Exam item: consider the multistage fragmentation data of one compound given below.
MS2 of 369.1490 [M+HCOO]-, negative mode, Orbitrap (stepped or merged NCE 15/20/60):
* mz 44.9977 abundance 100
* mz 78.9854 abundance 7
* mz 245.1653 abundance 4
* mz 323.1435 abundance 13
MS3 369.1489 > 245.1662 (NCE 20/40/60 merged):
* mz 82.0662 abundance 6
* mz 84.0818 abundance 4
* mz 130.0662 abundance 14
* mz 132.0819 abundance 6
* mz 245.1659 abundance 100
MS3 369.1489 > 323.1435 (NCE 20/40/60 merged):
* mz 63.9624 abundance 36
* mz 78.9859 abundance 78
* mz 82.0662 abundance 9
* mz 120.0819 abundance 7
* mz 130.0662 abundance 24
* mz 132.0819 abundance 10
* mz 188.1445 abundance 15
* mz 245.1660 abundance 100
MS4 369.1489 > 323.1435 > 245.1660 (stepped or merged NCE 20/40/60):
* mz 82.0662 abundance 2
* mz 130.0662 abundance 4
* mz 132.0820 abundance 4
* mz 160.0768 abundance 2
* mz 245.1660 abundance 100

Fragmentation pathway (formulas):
C17H25N2O5S- -(C2H4O4S)-> C15H21N2O-
C17H25N2O5S- -(CH2O2)-> C16H23N2O3S- -(CH2O2S)-> C15H21N2O-
{"formula": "C16H24N2O3S", "smiles": "Cc1cccc(N(CC(=O)NC2CCCC2)S(C)(=O)=O)c1C"}
